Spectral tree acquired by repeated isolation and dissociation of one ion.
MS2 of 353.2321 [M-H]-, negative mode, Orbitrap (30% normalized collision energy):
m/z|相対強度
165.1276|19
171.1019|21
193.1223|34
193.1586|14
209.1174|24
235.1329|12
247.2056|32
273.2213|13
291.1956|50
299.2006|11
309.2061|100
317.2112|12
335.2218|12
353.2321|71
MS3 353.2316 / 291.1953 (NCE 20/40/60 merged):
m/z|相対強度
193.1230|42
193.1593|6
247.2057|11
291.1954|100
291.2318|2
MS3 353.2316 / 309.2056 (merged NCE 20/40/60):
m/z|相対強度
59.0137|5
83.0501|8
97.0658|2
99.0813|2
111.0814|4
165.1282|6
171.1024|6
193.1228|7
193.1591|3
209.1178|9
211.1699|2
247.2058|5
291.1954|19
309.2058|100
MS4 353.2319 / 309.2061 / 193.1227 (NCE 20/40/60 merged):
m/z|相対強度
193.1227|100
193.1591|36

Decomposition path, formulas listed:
C20H33O5-, minus C2H6O2 gives C18H27O3-
C20H33O5-, minus C2H4O gives C18H29O4-, minus C6H12O2 gives C12H17O2-
formula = C20H34O5
smiles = CCCCCC(O)C=CC1C(O)CC(O)C1CC=CCCCC(=O)O
name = (Z)-7-[(1R,3R,5S)-3,5-dihydroxy-2-[(E,3S)-3-hydroxyoct-1-enyl]cyclopentyl]hept-5-enoic acid
reported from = Larix sibirica, Homo sapiens and 3 more
